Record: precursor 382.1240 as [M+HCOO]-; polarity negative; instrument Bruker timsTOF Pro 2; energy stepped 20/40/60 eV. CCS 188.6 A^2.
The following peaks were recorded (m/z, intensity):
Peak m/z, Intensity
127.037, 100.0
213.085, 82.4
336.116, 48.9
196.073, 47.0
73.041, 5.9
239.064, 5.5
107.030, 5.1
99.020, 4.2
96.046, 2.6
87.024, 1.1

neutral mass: 337.1238
precursor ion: C17H18F2N3O5-
fragments: 336.116 C16H16F2N3O3-; 213.085 C10H11F2N2O-; 196.073 C8H10N3O3-; 127.037 C7H5F2-; 73.041 C2H5N2O-
neutral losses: CH2O2 (formic acid from the adduct) to 336.116
formula: C16H17F2N3O3
rdbe: 9
groups: amide; urea; benzene ring; furan; aryl fluoride
smiles: c1coc(CNC(=O)NCC(=O)NCCc2cc(F)cc(F)c2)c1
